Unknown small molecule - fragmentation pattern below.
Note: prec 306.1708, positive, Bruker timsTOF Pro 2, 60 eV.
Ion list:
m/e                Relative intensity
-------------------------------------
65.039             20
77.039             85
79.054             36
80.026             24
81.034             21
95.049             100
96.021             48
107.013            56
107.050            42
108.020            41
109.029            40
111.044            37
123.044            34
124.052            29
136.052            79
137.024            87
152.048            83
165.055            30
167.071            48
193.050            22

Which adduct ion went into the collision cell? [M+H]+. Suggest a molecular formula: C17H23NO4. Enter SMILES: c1(C(=O)N(C)C2CCCCC2)cc(OC)c2c(c1)OCCO2. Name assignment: N-cyclohexyl-8-methoxy-N-methyl-2,3-dihydro-1,4-benzodioxine-6-carboxamide.
